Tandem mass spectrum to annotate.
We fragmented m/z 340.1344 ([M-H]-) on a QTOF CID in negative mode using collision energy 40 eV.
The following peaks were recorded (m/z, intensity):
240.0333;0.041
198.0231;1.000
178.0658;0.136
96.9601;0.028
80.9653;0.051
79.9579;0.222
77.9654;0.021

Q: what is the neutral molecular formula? C15H23N3O4S. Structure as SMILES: Cc1ccc(C(CC(=O)O)NS(=O)(=O)N2CCN(C)CC2)cc1. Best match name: 3-(4-methylphenyl)-3-{[(4-methylpiperazin-1-yl)sulfonyl]amino}propanoic acid.
